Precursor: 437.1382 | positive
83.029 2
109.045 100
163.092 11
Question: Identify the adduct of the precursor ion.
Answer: [M+H]+
Question: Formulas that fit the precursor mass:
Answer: C17H28ClF3O5S (+2.6 ppm), C21H25FN2O3S2 (+4.3 ppm), C15H28ClF2N2O6P (-7.4 ppm), C19H17FN10S (-7.6 ppm); 258 CHNOPSFCl formulas within 10 ppm
Question: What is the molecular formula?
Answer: C21H25FN2O3S2
Question: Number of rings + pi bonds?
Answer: 10
Question: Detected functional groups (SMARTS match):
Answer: amide; sulfonamide; benzene ring; piperidine; thiophene; aryl fluoride
Question: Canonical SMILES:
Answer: O=C(N1CCC(NS(=O)(=O)c2cccs2)CC1)C1(c2ccccc2F)CCCC1
Question: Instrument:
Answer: Bruker timsTOF Pro 2
Question: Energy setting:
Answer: 60 eV
Question: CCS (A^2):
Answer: 198.2
